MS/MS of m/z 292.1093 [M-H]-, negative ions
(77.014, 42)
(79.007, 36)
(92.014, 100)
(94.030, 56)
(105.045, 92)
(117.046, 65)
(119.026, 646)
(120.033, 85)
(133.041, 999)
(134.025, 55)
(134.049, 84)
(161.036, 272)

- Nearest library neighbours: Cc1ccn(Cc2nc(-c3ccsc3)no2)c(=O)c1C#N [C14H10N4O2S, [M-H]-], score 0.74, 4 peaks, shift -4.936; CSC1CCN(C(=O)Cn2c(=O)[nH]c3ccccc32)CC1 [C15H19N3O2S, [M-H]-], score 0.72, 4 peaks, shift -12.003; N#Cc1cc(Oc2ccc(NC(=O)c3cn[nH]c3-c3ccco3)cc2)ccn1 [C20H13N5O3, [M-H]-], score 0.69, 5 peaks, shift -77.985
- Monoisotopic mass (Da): 293.1164
- Elemental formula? C17H15N3O2
- What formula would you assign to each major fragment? 161.036 C8H5N2O2-, 134.049 C7H6N2O-, 134.025 C7H4NO2-, 133.041 C7H5N2O-, 120.033 C6H4N2O-, 119.026 C6H3N2O-, 117.046 C7H5N2-, 105.045 C6H5N2-
- What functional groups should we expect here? lactam, aniline nitrogen, nitrile, benzene ring
- What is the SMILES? CC(Nc1ccc2c(c1)OCC(=O)N2)c1cccc(C#N)c1
- Instrument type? Bruker timsTOF Pro 2
- Energy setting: 60 eV
- CCS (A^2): 179.1
